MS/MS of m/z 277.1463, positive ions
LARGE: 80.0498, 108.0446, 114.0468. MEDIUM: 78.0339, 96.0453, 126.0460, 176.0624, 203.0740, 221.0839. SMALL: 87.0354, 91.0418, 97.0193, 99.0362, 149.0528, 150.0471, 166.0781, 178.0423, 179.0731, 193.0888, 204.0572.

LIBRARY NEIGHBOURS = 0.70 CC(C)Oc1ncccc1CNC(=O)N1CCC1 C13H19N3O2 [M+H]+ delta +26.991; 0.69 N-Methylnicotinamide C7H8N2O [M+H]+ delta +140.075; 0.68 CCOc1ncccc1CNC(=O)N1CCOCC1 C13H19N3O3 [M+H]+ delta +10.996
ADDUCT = [M+H]+
FORMULA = C14H17FN4O
FRAGMENTS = 221.0839 C10H10FN4O+; 126.0460 C5H5FN3+; 114.0468 C4H5FN3+; 108.0446 C6H6NO+; 80.0498 C5H6N+
SMILES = CCC(C)Oc1cc(CNc2ncc(F)cn2)ccn1
INSTRUMENT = Bruker timsTOF Pro 2
COLLISION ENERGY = 40 eV
CCS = 163.8
